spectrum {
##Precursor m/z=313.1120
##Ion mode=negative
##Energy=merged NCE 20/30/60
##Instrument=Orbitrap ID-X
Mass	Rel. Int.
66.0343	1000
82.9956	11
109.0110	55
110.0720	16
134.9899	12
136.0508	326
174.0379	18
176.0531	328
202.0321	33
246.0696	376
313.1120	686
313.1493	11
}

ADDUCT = [M-H]-
PRECURSOR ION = C16H17N4OS-
FORMULA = C16H18N4OS
SMILES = Cc1n[nH]c(C)c1NC(=O)CC(c1ccsc1)n1cccc1
NAME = EiM08-39301
